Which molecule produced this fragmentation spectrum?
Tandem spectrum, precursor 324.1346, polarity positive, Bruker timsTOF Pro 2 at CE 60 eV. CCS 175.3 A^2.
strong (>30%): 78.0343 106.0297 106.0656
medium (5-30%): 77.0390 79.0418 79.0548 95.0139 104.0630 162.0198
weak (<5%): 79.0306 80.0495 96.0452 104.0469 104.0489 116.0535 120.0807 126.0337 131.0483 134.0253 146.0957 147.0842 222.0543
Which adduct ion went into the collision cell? [M+H]+
So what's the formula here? C18H17N3O3
List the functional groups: amide; pyridine; furan
Give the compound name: N-cyclopropyl-5-(furan-2-yl)-N-[1-(pyridin-3-yl)ethyl]-1,3-oxazole-4-carboxamide
SMILES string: CC(c1cccnc1)N(C(=O)c1ncoc1-c1ccco1)C1CC1
